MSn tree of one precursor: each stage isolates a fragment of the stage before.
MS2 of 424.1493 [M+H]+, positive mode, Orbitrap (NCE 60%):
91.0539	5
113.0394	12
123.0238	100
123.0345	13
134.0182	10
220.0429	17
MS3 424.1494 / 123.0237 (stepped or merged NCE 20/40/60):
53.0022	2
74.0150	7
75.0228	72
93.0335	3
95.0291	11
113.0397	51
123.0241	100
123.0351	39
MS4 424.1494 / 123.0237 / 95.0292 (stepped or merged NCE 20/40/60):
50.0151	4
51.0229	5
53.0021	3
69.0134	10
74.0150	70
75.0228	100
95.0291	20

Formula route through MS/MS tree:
C23H23FN3O2S+, minus C16H19N3OS gives C7H4FO+, minus CO gives C6H4F+
Suggest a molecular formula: C23H22FN3O2S. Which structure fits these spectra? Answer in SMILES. O=C(c1ccc(F)cc1)N1CCCN(C(=O)c2csc(Cc3ccccc3)n2)CC1.
